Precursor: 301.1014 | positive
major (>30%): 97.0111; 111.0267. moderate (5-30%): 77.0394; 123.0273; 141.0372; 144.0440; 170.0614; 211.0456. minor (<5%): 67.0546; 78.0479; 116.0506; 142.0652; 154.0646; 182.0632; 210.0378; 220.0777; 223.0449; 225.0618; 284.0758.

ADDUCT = [M+H]+
NEUTRAL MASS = 300.0932
CANDIDATE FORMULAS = C16H16N2O2S (+2.9 ppm), C12H16N2O7 (-5.4 ppm), C8H12F4N6O2 (-5.5 ppm), C11H16F4N2OS (+7.3 ppm); 48 CHNOPSFCl formulas within 10 ppm
FORMULA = C16H16N2O2S
PRECURSOR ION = C16H17N2O2S+
DIAGNOSTIC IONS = 77.0394 = phenyl
SMILES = N(C(=O)c1cccc2cc[nH]c12)C(CCO)c1cccs1
NAME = N-[3-hydroxy-1-(thiophen-2-yl)propyl]-1H-indole-7-carboxamide
INSTRUMENT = Bruker timsTOF Pro 2
COLLISION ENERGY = 40 eV
CCS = 166.0
